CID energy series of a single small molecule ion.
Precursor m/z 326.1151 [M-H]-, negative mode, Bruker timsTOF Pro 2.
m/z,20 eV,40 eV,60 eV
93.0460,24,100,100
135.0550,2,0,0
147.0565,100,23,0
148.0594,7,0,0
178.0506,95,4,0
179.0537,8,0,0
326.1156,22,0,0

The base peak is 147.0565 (C8H7N2O-) when the collision energy is low and 93.0460 (C5H5N2-) when it is high.
1. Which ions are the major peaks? 178.0506 C9H8NO3-; 147.0565 C8H7N2O-; 93.0460 C5H5N2-
2. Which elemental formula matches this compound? C17H17N3O4
3. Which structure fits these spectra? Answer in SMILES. COC(=O)c1cccc(C(=O)NCCC(=O)Nc2ccccn2)c1
